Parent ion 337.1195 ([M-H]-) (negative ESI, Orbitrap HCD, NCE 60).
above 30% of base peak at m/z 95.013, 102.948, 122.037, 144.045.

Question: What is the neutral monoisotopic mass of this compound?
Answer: 338.1267
Question: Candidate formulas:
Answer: C19H18N2O4 (+0.4 ppm), C11H19F5N2O4 (+0.8 ppm), C16H22ClF3O2 (+2.2 ppm), C16H25ClF2OS (-4.4 ppm); 36 CHNOPSFCl formulas within 5 ppm
Question: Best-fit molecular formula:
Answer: C19H18N2O4
Question: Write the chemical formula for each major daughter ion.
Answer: 122.037 C7H6O2-
Question: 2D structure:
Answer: COc1cc(OC)cc(C(=O)NCc2cncc(-c3ccco3)c2)c1
